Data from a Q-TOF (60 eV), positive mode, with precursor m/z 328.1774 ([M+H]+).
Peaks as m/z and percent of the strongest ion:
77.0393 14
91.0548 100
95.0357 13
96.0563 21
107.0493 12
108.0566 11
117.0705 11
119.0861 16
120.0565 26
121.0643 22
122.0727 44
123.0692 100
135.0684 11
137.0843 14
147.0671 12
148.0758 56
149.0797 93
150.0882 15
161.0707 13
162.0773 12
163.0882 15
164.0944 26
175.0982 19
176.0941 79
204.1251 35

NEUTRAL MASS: 327.1695
FRAGMENTS: 176.0941 C8H10N5+, 148.0758 C9H10NO+, 91.0548 C7H7+
DIAGNOSTIC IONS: 77.0393 = phenyl
FORMULA: C17H21N5O2
SMILES: CCc1cc(NCC(O)COc2cccc(C)c2)n2ncnc2n1
